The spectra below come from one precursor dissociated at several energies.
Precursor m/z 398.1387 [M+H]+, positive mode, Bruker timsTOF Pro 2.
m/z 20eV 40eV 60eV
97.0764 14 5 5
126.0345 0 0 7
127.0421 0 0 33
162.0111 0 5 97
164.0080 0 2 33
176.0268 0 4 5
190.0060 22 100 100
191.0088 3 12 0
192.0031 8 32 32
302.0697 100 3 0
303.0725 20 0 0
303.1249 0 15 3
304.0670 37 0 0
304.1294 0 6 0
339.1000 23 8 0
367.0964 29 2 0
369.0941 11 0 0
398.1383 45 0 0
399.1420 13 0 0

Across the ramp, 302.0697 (C15H13ClN3O2+) is the base peak at the low end and 190.0060 (C10H5ClNO+) at the high end.
fragments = 367.0964 C19H16ClN4O2+; 339.1000 C18H16ClN4O+; 303.1249 C18H15N4O+; 302.0697 C15H13ClN3O2+; 190.0060 C10H5ClNO+; 162.0111 C9H5ClN+; 127.0421 C9H5N+; 97.0764 C5H9N2+
formula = C20H20ClN5O2
smiles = Cc1c(C2C(NC(=O)c3c(Cl)ccc4ccncc34)CC(=O)N2C)cnn1C
